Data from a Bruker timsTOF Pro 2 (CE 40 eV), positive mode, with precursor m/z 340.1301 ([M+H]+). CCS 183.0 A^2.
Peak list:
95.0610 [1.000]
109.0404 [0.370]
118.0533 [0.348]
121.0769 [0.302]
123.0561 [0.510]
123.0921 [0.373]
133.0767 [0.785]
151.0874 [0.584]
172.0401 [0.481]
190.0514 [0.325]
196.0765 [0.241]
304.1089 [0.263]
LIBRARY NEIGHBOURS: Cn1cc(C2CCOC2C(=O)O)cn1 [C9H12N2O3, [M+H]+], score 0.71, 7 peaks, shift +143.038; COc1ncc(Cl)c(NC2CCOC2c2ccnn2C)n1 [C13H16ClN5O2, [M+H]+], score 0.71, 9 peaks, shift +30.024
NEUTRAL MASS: 339.1219
CANDIDATE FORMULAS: C18H17N3O4 (+2.7 ppm), C13H26ClN3OS2 (+6.6 ppm), C7H18F4N7O2P (+9.6 ppm); 61 CHNOPSFCl formulas within 10 ppm
FORMULA: C18H17N3O4
FRAGMENTS: 172.0401 C10H6NO2+, 151.0874 C8H11N2O+, 133.0767 C8H9N2+, 123.0921 C7H11N2+, 123.0561 C6H7N2O+, 118.0533 C7H6N2+, 109.0404 C5H5N2O+, 95.0610 C5H7N2+
SMILES: Cn1nccc1C1OCCC1NC(=O)c1coc(=O)c2ccccc12
NAME: N-[(2S,3S)-2-(1-methyl-1H-pyrazol-5-yl)oxolan-3-yl]-1-oxo-1H-isochromene-4-carboxamide
